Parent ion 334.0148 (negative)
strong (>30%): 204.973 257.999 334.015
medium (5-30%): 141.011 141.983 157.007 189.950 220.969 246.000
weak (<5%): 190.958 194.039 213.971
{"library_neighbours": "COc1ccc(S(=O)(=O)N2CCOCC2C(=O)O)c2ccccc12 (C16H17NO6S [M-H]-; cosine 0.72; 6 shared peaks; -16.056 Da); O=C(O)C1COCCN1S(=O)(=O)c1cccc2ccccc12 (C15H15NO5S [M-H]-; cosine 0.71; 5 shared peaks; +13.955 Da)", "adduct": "[M-H]-", "neutral_mass": "335.0230", "candidate_formulas": "C13H15ClFNO2S2 (+1.2 ppm), C12H14ClNO6S (-2.9 ppm), C16H6ClN5O2 (+3.2 ppm), C10H6F4N5O2P (+7.6 ppm); 98 CHNOPSFCl formulas within 10 ppm", "formula": "C12H14ClNO6S", "smiles": "COc1cc(Cl)ccc1S(=O)(=O)N1CCOCC1C(=O)O", "name": "4-(4-chloro-2-methoxybenzenesulfonyl)morpholine-3-carboxylic acid", "instrument": "Bruker timsTOF Pro 2", "collision_energy": "20 eV", "ccs": "166.8"}
